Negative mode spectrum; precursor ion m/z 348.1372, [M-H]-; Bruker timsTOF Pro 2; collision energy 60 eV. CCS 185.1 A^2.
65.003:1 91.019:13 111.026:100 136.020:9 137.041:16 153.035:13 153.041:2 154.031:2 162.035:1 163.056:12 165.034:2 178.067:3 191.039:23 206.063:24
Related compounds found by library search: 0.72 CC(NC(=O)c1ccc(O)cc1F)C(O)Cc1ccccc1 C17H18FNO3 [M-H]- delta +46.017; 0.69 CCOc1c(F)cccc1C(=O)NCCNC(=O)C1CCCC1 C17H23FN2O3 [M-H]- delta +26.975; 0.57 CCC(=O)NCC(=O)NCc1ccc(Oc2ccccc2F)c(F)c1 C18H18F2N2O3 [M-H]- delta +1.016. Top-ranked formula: C17H20FN3O4. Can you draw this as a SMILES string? CC(C)c1noc(C2(NC(=O)c3cccc(F)c3O)CCOCC2)n1. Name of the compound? 3-fluoro-2-hydroxy-N-{4-[3-(propan-2-yl)-1,2,4-oxadiazol-5-yl]oxan-4-yl}benzamide.
